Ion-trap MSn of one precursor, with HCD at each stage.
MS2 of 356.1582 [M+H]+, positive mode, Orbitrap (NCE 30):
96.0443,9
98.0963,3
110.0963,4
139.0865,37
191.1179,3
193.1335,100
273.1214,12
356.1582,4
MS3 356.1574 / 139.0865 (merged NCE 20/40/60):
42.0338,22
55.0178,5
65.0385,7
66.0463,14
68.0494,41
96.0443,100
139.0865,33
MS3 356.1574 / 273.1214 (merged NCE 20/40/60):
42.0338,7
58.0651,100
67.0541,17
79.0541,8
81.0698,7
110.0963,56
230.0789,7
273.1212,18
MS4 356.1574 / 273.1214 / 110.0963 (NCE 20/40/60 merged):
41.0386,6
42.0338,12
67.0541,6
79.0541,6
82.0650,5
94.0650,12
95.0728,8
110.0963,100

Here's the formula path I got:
C17H21F3N3O2+, minus C10H10F3NO gives C7H11N2O+
C17H21F3N3O2+, minus C4H5NO gives C13H16F3N2O+, minus C6H4F3NO gives C7H12N+
1. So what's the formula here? C17H20F3N3O2
2. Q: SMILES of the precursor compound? Cc1cc(CN2CCCC(COc3ncccc3C(F)(F)F)C2)on1
